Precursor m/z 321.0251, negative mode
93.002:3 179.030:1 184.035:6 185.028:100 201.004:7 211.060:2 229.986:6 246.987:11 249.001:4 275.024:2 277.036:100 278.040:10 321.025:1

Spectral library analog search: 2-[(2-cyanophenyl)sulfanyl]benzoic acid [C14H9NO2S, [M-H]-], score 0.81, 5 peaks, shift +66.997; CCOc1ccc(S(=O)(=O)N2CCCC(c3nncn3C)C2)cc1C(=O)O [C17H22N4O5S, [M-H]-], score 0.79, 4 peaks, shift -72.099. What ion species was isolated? [M-H]-. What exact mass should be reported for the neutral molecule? 322.0334. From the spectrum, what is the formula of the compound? C15H14O4S2. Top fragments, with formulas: 277.036 C14H13O2S2-; 229.986 C12H6OS2-; 184.035 C12H8S-. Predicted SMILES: CCS(=O)(=O)c1ccc(Sc2ccccc2C(=O)O)cc1. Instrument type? Bruker timsTOF Pro 2. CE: 20 eV. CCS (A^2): 177.2.
